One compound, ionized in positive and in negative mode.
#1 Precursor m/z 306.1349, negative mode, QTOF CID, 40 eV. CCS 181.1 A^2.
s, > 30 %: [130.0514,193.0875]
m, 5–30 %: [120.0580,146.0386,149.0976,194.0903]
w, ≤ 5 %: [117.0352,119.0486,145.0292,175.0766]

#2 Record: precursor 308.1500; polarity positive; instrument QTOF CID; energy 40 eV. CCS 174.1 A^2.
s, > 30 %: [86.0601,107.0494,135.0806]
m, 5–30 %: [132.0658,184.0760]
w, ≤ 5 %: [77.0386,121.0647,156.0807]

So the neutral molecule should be 307.1422 from 306.1349 as [M-H]-, 307.1427 from 308.1500 as [M+H]+.
{"formula": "C16H21NO5", "fragments": "from the [M-H]- precursor, 149.0976 C10H13O-, 146.0386 C9H6O2-, 130.0514 C5H8NO3-, 120.0580 C8H8O-", "smiles": "C1CN(C(=O)CCc2ccc(OCC)cc2)C(C(=O)O)CO1"}
